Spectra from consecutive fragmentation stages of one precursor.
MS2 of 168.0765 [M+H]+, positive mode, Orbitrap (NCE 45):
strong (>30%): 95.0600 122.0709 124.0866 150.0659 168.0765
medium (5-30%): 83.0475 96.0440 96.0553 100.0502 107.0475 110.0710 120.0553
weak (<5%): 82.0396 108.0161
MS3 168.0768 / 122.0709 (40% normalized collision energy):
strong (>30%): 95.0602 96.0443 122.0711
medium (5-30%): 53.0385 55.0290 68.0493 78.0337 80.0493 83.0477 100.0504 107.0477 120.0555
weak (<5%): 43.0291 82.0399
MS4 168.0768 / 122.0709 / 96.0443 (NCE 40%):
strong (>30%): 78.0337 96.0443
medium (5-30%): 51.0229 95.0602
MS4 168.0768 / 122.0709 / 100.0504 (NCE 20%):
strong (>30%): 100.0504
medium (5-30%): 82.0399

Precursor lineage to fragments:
C7H10N3O2+, minus CH2O2 gives C6H8N3+
Molecular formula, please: C7H9N3O2. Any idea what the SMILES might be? O=C(O)C1CCc2nncn2C1.
